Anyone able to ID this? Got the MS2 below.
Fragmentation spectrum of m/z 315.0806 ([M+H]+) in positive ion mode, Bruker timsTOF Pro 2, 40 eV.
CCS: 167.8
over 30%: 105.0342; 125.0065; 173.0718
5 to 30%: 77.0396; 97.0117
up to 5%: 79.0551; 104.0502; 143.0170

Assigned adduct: [M+H]+. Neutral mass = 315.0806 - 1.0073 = 314.0733 Da.
Elemental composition C16H14N2O3S (+2.6 ppm, RDBE 11), picked from 68 formulas within 10 ppm.
Major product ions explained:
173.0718 C10H9N2O+, loss of C6H6O2S
143.0170 C6H7O2S+, loss of C10H8N2O
125.0065 C6H5OS+, loss of C10H10N2O2
97.0117 C5H5S+, loss of C11H10N2O3
79.0551 C6H7+, loss of C10H8N2O3S
77.0396 C6H5+, loss of C10H10N2O3S; phenyl
Likely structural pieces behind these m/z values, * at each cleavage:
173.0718 *C(C)c1noc(-c2ccccc2)n1
143.0170 *S(=O)(=O)c1ccccc1
Annotation: c1ccccc1S(=O)(=O)C(C)c1noc(-c2ccccc2)n1, C16H14N2O3S
